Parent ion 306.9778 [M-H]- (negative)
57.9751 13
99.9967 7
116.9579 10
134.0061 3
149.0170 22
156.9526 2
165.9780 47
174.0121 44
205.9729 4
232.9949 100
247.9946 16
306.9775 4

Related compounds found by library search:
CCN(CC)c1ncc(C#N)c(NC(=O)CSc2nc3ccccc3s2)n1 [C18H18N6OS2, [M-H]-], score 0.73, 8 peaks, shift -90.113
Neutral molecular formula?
C11H8N4OS3
Deduced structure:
O=C(CSc1nc2ccccc2s1)Nc1nncs1
MS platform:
Orbitrap ID-X
Which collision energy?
30% (normalized)
